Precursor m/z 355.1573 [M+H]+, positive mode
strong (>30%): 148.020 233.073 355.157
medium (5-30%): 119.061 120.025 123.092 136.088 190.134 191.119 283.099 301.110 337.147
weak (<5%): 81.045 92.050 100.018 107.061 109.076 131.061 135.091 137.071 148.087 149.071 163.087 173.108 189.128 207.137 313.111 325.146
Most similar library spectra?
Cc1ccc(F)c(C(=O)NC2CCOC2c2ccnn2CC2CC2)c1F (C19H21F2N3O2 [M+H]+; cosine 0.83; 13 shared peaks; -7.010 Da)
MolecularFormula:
C19H19FN4O2
Identify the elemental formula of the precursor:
C19H20FN4O2+
Major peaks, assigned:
301.110 C15H14FN4O2+, 233.073 C12H10FN2O2+, 148.020 C8H3FNO+, 123.092 C7H11N2+, 120.025 C7H3FN+
What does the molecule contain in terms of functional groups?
amide; nitrile; benzene ring; pyrazole; aryl fluoride
2D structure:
N#Cc1cc(C(=O)NC2CCOC2c2cnn(CC3CC3)c2)ccc1F
Instrument:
Bruker timsTOF Pro 2
CE:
20/40/60 eV combined
Collision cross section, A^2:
194.9
